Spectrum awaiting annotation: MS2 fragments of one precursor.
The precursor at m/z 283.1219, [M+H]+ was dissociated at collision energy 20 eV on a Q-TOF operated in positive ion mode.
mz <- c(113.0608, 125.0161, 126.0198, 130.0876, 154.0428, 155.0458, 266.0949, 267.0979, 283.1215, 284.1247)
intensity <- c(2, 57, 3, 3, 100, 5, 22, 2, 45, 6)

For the [M+H]+ case the neutral comes to 283.1219 - 1.0073 = 282.1146 Da.
formula_candidates=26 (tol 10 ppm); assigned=C14H19ClN2O2; error=+4.0 ppm; rdbe=6
With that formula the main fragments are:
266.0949 C14H17ClNO2+, loss of ammonia (H3N)
154.0428 C8H9ClN+, loss of C6H11NO2
130.0876 C6H12NO2+, loss of C8H8ClN
125.0161 C7H6Cl+, loss of C7H14N2O2; chlorobenzyl
Taken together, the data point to 4-({[(4-chlorophenyl)methyl]amino}methyl)oxane-4-carboxamide (C14H19ClN2O2; c1cc(CNCC2(C(N)=O)CCOCC2)ccc1Cl).
